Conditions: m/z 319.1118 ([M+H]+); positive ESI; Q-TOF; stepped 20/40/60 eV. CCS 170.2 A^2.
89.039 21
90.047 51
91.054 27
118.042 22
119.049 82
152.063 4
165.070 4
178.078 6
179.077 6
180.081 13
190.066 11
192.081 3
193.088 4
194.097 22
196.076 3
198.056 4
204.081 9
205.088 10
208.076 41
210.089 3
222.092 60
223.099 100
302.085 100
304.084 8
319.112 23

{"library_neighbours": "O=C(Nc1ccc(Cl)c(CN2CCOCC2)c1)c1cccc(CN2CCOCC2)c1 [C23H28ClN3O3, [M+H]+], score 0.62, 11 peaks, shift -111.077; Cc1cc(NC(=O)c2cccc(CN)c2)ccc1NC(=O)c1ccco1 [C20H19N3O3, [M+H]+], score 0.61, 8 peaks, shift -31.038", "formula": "C16H18N2O3S", "precursor_ion": "C16H19N2O3S+", "fragments": "302.085 C16H16NO3S+, 223.099 C15H13NO+, 222.092 C15H12NO+, 208.076 C14H10NO+, 194.097 C14H12N+, 119.049 C8H7O+, 91.054 C7H7+, 90.047 C7H6+", "neutral_losses": "H3N (ammonia) to 302.085", "smiles": "CS(=O)(=O)c1cc(NC(=O)c2cccc(CN)c2)ccc1C"}
